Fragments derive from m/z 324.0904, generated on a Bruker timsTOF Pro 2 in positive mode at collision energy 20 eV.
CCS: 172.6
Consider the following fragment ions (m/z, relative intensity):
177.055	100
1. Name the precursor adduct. [M+H]+
2. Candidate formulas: C15H17NO5S (+1.2 ppm), C9H15F5N3O2P (+2.8 ppm), C10H18ClF4N3S (-4.6 ppm); 65 CHNOPSFCl formulas within 10 ppm
3. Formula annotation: C15H17NO5S
4. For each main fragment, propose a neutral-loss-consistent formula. 177.055 C10H9O3+
5. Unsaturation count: 8
6. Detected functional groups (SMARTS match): carboxylic acid; amide; thioether; benzene ring
7. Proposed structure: O=C(NC1(C(=O)O)CCSC1)c1ccc2c(c1)OCCCO2
